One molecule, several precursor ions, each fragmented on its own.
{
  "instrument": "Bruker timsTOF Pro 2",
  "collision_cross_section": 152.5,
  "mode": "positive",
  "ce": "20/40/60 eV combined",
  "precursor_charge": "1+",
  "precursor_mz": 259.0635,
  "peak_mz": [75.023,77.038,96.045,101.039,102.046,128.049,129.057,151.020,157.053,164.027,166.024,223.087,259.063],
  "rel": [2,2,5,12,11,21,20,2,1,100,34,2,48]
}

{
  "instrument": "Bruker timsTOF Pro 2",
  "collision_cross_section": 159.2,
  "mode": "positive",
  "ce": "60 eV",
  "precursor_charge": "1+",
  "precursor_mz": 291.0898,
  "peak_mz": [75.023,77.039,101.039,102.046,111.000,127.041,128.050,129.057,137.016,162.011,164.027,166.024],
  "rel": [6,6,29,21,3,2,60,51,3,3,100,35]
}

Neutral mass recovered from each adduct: 290.0824 from 259.0635 as [M+H-CH3OH]+; 290.0825 from 291.0898 as [M+H]+.
Formula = C15H15ClN2O2
Fragments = from the [M+H]+ precursor, 164.027 C9H7ClN+, 129.057 C9H7N+, 128.050 C9H6N+, 101.039 C8H5+, 77.039 C6H5+
Smiles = C#CC(COC)NC(=O)Cc1c[nH]c2cccc(Cl)c12
